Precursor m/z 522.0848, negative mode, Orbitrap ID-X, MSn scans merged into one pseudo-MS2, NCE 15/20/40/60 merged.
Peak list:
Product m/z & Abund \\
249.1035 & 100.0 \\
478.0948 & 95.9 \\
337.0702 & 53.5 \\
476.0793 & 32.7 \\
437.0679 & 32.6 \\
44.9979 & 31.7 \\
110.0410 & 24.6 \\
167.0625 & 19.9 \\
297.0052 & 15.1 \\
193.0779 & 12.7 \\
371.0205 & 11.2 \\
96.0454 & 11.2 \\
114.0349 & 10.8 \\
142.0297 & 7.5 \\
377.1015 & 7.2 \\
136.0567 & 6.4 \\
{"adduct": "[M+HCOO]-", "neutral_mass": "477.0883", "formula": "C21H15F4N5O2S", "precursor_ion": "C22H16F4N5O4S-", "fragments": "478.0948 C21H16F4N5O2S-, 476.0793 C21H14F4N5O2S-, 193.0779 C10H10FN2O-, 167.0625 C8H8FN2O-, 110.0410 C6H5FN-", "neutral_losses": "CH2O2 (formic acid from the adduct) to 476.0793", "groups": "amide; lactam; aniline nitrogen; nitrile; benzene ring; pyridine; trifluoromethyl", "smiles": "c1c(N2C(=O)C3(CCC3)N(c3ccc(C(=O)NC)c(F)c3)C2=S)cnc(C#N)c1C(F)(F)F", "name": "apalutamide"}
